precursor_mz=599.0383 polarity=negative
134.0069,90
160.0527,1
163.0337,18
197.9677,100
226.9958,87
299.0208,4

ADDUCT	[2M-H]-
NEUTRAL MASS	300.0238
FORMULA	C11H12N2O4S2
FRAGMENTS	197.9677 C7H4NO2S2-; 134.0069 C7H4NS-
RDBE	7
SMILES	CC(C(=O)O)N(C)S(=O)(=O)c1cnc2ccsc2c1
INSTRUMENT	Bruker timsTOF Pro 2
COLLISION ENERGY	60 eV
CCS	217.6
